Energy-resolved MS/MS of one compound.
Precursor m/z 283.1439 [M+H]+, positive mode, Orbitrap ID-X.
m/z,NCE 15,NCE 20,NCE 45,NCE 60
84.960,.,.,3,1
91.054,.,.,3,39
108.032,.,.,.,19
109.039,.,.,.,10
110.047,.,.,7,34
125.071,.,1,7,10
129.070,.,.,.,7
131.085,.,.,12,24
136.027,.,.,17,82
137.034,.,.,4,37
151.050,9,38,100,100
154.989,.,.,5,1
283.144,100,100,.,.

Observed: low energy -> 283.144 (C17H19N2O2+) base peak; high energy -> 151.050 (C7H7N2O2+) base peak.
1. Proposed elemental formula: C17H18N2O2
2. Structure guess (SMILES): COc1ccc(NC(=O)C(c2ccccc2)C2CC2)cn1
